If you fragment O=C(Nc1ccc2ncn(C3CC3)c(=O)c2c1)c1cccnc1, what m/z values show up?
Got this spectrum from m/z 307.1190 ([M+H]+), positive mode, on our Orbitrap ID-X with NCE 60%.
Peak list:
78.0335 62
79.0413 4
80.0491 17
96.0440 22
106.0284 100
163.0499 5
249.0770 6
267.0879 6
